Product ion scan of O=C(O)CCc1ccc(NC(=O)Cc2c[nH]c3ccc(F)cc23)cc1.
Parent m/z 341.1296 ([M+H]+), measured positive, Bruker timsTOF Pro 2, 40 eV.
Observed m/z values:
166.087 (58)
150.071 (34) = C9H9FN+
148.057 (1000) = C9H7FN+
106.066 (174)
Ion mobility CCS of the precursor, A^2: 185.8
